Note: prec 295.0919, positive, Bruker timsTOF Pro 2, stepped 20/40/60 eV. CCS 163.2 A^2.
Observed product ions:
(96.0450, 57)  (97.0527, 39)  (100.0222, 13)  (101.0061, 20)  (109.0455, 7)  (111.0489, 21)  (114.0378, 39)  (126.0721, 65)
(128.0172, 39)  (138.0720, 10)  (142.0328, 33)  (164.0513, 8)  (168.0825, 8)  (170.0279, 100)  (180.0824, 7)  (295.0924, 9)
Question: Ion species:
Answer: [M+H]+
Question: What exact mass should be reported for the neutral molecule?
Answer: 294.0838
Question: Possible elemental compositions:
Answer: C14H15FN2O2S (+2.7 ppm), C9H11ClN10 (-3.6 ppm), C11H13F3N2O4 (+6.4 ppm), C8H18Cl2F2N4O (+7.0 ppm); 49 CHNOPSFCl formulas within 10 ppm
Question: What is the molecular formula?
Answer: C14H15FN2O2S
Question: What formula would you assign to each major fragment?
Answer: 170.0279 C7H8NO2S+, 126.0721 C7H9FN+, 97.0527 C5H7NO+
Question: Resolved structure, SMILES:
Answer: N(C(=O)CSCc1cc(C)no1)c1ccc(C)c(F)c1
